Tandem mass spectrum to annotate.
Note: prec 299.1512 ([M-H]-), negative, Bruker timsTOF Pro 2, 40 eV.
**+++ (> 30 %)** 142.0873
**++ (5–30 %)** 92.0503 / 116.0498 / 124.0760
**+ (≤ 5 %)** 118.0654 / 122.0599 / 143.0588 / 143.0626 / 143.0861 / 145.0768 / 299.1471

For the [M-H]- case the neutral comes to 299.1512 + 1.0073 = 300.1585 Da.
27 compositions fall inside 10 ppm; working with C16H20N4O2 (-0.5 ppm; RDBE 9).
How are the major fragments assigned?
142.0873 C7H12NO2-, loss of C9H7N3
124.0760 C7H10NO-, loss of C9H9N3O
Result: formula C16H20N4O2, SMILES O=C(O)CCC1CCCN1Cc1cn(-c2ccccc2)nn1
